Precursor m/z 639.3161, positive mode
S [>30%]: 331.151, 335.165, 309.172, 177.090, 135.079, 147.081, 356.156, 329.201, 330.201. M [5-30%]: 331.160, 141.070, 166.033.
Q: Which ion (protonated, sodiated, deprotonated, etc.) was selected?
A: [2M+Na]+
Q: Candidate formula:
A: C18H20N4O
Q: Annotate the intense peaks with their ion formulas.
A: 331.151 C18H20N4NaO+; 147.081 C10H11O+
Q: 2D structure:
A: CCc1ccc(NC(=O)c2cnn3ccc(C)nc23)cc1CC
Q: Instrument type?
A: Bruker timsTOF Pro 2
Q: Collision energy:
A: 20/40/60 eV combined
Q: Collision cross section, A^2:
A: 292.1
